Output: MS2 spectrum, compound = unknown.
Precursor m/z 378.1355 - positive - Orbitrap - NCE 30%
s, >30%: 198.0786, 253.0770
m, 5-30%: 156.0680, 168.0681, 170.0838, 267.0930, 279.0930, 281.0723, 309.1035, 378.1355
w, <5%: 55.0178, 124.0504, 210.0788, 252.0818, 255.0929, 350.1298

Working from [M+H]+: M = 378.1355 - 1.0073 = 377.1282 Da.
Elemental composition C20H16FN5O2 (-1.5 ppm, RDBE 15), picked from 53 formulas within 5 ppm.
Fragment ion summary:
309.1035 C18H14FN2O2+, loss of C2H3N3
281.0723 C16H10FN2O2+, loss of C4H7N3
279.0930 C17H12FN2O+, loss of C3H5N3O
267.0930 C16H12FN2O+, loss of C4H5N3O
255.0929 C15H12FN2O+, loss of C5H5N3O
253.0770 C15H10FN2O+, loss of C5H7N3O
55.0178 C3H3O+, loss of C17H14FN5O
Best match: N-[5-(4-fluorophenoxy)isoquinolin-8-yl]-3-(1H-1,2,3-triazol-1-yl)propanamide (C20H16FN5O2), SMILES O=C(CCn1ccnn1)Nc1ccc(Oc2ccc(F)cc2)c2ccncc12
